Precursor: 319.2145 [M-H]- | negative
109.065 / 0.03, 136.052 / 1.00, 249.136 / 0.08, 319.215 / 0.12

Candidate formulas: C17H28N4O2 (+1.7 ppm), C12H29ClN8 (+4.4 ppm), C10H25FN10O (+6.5 ppm), C12H26F2N8 (-9.6 ppm); 12 CHNOPSFCl formulas within 10 ppm. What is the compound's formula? C17H28N4O2. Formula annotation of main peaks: 249.136 C12H17N4O2-; 136.052 C6H6N3O-. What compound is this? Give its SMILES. CCc1c(NC(=O)C2CCCC(=O)N2C)cnn1C(CC)CC. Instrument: Bruker timsTOF Pro 2. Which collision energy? 40 eV. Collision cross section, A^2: 184.5.
